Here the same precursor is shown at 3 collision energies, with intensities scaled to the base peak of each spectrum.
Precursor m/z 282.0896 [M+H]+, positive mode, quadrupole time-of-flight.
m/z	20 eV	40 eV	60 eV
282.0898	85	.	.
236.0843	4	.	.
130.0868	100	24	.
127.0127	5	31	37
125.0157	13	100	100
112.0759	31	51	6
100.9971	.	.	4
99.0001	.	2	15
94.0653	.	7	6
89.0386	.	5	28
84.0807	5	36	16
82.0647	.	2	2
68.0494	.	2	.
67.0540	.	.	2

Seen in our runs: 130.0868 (C6H12NO2+) tops the low-energy scan, 125.0157 (C7H6Cl+) tops the high-energy scan.
Can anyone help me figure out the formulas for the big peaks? 130.0868 C6H12NO2+, 125.0157 C7H6Cl+, 112.0759 C6H10NO+, 89.0386 C7H5+, 84.0807 C5H10N+
Candidate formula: C14H16ClNO3
Resolved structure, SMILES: O=C(O)C1CCN(C(=O)Cc2cccc(Cl)c2)CC1
